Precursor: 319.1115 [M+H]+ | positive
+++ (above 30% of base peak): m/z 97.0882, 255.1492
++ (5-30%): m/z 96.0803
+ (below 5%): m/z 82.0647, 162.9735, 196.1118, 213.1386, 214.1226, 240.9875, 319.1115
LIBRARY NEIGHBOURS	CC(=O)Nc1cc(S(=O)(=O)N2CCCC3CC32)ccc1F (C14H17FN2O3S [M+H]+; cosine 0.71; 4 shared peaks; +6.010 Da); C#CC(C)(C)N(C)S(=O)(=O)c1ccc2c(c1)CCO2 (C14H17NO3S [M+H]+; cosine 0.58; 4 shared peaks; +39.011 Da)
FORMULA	C16H18N2O3S
FRAGMENTS	97.0882 C6H11N+; 96.0803 C6H10N+; 82.0647 C5H8N+
GROUPS	sulfonamide, benzene ring, piperidine
SMILES	Cc1nc(S(=O)(=O)N2CCCC3CC32)c(-c2ccccc2)o1
INSTRUMENT	Orbitrap ID-X
COLLISION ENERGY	NCE 15
